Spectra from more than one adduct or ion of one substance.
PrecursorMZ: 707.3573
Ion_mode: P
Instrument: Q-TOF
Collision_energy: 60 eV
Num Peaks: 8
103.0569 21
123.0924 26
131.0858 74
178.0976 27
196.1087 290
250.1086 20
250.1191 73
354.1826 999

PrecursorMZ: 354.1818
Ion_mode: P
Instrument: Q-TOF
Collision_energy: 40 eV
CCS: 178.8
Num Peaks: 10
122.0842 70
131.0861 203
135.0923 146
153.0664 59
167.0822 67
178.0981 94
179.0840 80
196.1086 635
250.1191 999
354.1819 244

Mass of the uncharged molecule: 353.1750 from 707.3573 as [2M+H]+; 353.1745 from 354.1818 as [M+H]+.
FORMULA: C20H23N3O3
FRAGMENTS: from the [2M+H]+ precursor, 354.1826 C20H24N3O3+, 250.1191 C12H16N3O3+, 196.1087 C9H14N3O2+, 131.0858 C10H11+
NAME: (3RS,4RS)-4-(1-methyl-1H-imidazol-5-yl)-1-[(1s,3s)-3-phenylcyclobutanecarbonyl]pyrrolidine-3-carboxylic acid
SMILES: Cn1cncc1C1CN(C(=O)C2CC(c3ccccc3)C2)CC1C(=O)O
